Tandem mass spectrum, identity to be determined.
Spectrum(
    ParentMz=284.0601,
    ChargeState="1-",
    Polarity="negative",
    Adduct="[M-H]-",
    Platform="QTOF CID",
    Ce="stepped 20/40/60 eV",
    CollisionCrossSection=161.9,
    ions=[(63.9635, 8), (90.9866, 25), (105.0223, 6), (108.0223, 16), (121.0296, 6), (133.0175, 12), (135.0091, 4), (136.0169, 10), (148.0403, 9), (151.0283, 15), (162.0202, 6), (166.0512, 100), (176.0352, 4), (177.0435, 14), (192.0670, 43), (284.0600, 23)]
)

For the [M-H]- case the neutral comes to 284.0601 + 1.0073 = 285.0674 Da.
10 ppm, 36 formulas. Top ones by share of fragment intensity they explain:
C12H15NO5S +1.0 ppm, 100%
C11H13FN3O3P -1.7 ppm, 97%
C7H16ClN5O3S +4.0 ppm, 96%
C8H14F2N3O4P -5.7 ppm, 90%
C10H12FN5O2S -7.7 ppm, 100%
Result: C12H15NO5S (+1.0 ppm, RDBE 6). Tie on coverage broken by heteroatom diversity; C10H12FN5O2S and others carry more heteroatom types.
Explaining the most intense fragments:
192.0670 C10H10NO3-, loss of C2H4O2S
166.0512 C8H8NO3-, loss of C4H6O2S
151.0283 C7H5NO3-, loss of C5H9O2S
108.0223 C6H4O2-, loss of C6H10NO3S
90.9866 C2H3O2S-, loss of C10H11NO3
The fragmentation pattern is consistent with COc1ccc(C(=O)N2CCS(=O)(=O)CC2)c(O)c1, formula C12H15NO5S.
